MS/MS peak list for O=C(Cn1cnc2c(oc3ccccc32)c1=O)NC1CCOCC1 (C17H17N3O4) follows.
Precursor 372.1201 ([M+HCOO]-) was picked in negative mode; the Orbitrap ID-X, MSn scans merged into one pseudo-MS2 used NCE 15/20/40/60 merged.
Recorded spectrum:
pic 41.9983 / 19, pic 44.9978 / 22, pic 65.9984 / 4, pic 95.0250 / 2, pic 117.0346 / 7
pic 118.0298 / 2, pic 132.0456 / 10, pic 142.0298 / 7, pic 171.0561 / 17, pic 185.0354 / 25
pic 189.0671 / 9, pic 199.0511 / 48, pic 217.0613 / 9, pic 326.1144 / 100
